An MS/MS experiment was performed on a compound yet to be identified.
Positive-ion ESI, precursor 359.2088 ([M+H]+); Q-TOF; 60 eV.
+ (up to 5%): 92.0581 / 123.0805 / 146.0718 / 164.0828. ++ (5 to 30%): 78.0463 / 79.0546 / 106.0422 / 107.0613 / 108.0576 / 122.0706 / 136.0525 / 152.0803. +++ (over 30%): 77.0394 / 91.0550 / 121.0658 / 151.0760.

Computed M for [M+H]+: 359.2088 - 1.0073 = 358.2015
Candidates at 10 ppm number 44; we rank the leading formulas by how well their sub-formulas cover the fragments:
C12H26N10OS +1.0 ppm, 100%
C19H26N4O3 +2.9 ppm, 100%
C13H27N8O2P +5.8 ppm, 100%
C12H23FN10O2 +7.2 ppm, 100%
Rather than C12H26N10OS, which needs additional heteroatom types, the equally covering C19H26N4O3 is selected (+2.9 ppm, RDBE 9).
Major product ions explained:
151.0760 C9H11O2+, loss of C10H16N4O
121.0658 C8H9O+, loss of C11H18N4O2
108.0576 C5H6N3+, loss of C14H21NO3
91.0550 C7H7+, loss of C12H20N4O3; benzyl/tropylium
77.0394 C6H5+, loss of C13H22N4O3; phenyl
Parts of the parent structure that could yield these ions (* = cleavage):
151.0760 *Cc1cc(OC)cc(OC)c1
108.0576 *Nc1cc(C)nc(*)n1
Annotation: COc1cc(CN2CCC(Nc3cc(C)nc(CO)n3)C2)cc(OC)c1, C19H26N4O3
